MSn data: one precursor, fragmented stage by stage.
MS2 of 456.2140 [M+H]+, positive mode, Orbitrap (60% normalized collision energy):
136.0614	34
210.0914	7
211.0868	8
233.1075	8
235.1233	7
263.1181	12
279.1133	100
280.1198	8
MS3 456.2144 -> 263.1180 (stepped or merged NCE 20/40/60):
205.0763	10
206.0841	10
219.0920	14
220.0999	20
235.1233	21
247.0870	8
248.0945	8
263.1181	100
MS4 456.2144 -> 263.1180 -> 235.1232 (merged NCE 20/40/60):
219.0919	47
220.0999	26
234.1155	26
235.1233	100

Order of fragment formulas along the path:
C25H26N7O2+ -(C8H11N5O)-> C17H15N2O+ -(CO)-> C16H15N2+
Q: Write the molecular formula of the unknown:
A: C25H25N7O2
Q: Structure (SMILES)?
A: CC(Nc1ncnc(N)c1C#N)c1cc2cccc(-c3ccc(=O)n(C)c3)c2c(=O)n1C(C)C
